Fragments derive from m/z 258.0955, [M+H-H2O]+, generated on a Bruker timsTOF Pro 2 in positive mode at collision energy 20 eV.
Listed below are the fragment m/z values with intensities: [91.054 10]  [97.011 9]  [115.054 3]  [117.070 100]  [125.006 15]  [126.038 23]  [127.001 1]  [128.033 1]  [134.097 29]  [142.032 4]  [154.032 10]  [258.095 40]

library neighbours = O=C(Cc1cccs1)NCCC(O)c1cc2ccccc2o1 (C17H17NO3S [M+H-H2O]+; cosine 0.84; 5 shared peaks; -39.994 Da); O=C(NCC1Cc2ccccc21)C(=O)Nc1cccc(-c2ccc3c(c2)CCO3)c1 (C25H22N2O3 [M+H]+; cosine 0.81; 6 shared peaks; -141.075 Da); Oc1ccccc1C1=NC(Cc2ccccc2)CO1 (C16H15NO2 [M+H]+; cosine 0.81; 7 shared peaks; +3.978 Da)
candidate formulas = C7H19ClFN5OS (+1.8 ppm), C15H17NO2S (+2.9 ppm), C9H19F2NO4S (-5.4 ppm); 24 CHNOPSFCl formulas within 10 ppm
formula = C15H17NO2S
precursor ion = C15H16NOS+
smiles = O=C(Cc1cccs1)NCC(O)Cc1ccccc1
